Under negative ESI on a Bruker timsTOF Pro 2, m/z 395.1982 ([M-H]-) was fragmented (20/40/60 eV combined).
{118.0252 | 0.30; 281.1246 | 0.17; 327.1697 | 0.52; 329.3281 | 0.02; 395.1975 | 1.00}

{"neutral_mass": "396.2049", "candidate_formulas": "C23H28N2O4 (+1.4 ppm), C18H28F4N2O3 (+4.7 ppm), C19H24N8O2 (+8.2 ppm); 77 CHNOPSFCl formulas within 10 ppm", "formula": "C23H28N2O4", "precursor_ion": "C23H27N2O4-", "rdbe": "11", "smiles": "CCOC1CC(NC(=O)c2cccc(NC(=O)c3ccco3)c2)C12CCCCC2"}
